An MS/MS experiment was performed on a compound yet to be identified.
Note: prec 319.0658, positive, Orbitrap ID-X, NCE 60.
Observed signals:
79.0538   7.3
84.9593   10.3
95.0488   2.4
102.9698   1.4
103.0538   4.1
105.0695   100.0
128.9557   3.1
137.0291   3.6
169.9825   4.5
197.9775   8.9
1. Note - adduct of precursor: [M+H]+
2. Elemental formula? C16H15ClN2OS
3. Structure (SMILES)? c1(CNC(=O)c2cc3sc(Cl)cc3n2C)ccc(C)cc1
4. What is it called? GNF-Pf-3298
